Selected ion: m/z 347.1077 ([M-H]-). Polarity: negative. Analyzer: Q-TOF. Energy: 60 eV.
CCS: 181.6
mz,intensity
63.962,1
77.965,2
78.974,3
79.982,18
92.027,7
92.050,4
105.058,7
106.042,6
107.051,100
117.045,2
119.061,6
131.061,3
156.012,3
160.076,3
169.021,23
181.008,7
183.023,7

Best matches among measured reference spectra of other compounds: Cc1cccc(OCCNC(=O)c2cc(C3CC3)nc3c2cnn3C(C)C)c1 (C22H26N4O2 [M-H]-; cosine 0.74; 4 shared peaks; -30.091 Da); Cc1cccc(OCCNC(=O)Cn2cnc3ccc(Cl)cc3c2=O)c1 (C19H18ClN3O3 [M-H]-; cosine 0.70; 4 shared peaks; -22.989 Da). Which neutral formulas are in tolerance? C17H20N2O4S (+1.7 ppm), C18H13FN6O (+4.3 ppm), C12H20F4N2O3S (+5.5 ppm), C10H12F4N10 (-9.4 ppm); 92 CHNOPSFCl formulas within 10 ppm. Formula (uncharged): C17H20N2O4S. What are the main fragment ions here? 169.021 C7H7NO2S-; 107.051 C7H7O-; 105.058 C7H7N-; 92.027 C6H4O-; 79.982 H2NO2S-. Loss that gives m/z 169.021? C10H12NO2. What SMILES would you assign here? Cc1cccc(OC(C)C(=O)NCc2cccc(S(N)(=O)=O)c2)c1.
